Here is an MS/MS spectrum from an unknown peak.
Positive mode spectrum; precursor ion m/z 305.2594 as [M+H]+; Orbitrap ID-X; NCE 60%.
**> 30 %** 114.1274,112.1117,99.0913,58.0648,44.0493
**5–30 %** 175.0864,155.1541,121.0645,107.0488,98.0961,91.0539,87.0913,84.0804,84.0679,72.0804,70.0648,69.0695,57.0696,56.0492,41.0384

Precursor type [M+H]+; M(neutral) = 305.2594 - 1.0073 = 304.2521 Da.
Only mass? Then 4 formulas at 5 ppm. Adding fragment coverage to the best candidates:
C16H33FN2O2 -1.6 ppm, 88%
C19H32N2O +2.2 ppm, 98%
C17H37O2P -3.3 ppm, 12%
Record: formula C19H32N2O; mass accuracy +2.2 ppm; RDBE 5; chosen by fragment support.
Explained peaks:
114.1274 C7H16N+, loss of C12H17NO
112.1117 C7H14N+, loss of C12H19NO
99.0913 C5H11N2+, loss of C14H22O
58.0648 C3H8N+, loss of C16H25NO
44.0493 C2H6N+, loss of C17H27NO
Cleavage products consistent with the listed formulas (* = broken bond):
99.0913 *CN1CCNCC1
The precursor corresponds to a C19H32N2O species with structure CC(C)(C)c1ccccc1OCCCCCN1CCNCC1.
